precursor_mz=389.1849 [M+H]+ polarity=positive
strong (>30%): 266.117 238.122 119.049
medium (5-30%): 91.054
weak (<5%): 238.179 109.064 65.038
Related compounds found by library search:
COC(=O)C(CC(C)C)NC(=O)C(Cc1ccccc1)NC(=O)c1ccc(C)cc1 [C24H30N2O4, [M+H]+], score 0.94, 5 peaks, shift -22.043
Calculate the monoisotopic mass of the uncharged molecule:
388.1787
Possible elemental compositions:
C11H29ClN8O3S (+1.1 ppm), C16H34ClO6P (-1.4 ppm), C24H24N2O3 (-2.8 ppm); 48 CHNOPSFCl formulas within 5 ppm
What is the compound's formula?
C24H24N2O3
Predicted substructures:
amide; methoxy; benzene ring
Structure, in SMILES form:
COc1ccc(NC(=O)C(Cc2ccccc2)NC(=O)c2ccc(C)cc2)cc1
Which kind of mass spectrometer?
Orbitrap ID-X
Which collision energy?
merged NCE 15/20/60
